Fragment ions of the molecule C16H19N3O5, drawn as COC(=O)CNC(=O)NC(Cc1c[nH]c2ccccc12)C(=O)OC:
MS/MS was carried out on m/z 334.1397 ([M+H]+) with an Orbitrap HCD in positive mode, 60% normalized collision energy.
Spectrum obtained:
+++, 30-100%: [160.0752; 185.0705]
++, 5-30%: [132.0803; 70.0647; 90.0545; 130.0647; 159.0912; 170.0597]
